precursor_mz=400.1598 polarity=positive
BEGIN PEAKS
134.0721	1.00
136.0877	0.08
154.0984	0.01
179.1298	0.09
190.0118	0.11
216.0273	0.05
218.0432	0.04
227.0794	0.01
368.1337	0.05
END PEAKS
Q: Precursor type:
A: [M+H]+
Q: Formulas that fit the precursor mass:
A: C12H24ClF2N9S (-1.7 ppm), C17H20F3N5O3 (+1.8 ppm), C12H23F2N7O4S (+6.2 ppm), C18H26ClN3O5 (-9.0 ppm); 110 CHNOPSFCl formulas within 10 ppm
Q: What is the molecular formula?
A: C17H20F3N5O3
Q: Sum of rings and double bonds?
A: 9
Q: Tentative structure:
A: CCOc1nc(C(F)(F)F)ccc1C(=O)NC1CCc2nc(COC)nn2C1
Q: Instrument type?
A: Bruker timsTOF Pro 2
Q: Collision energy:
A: 40 eV
Q: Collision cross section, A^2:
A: 196.4
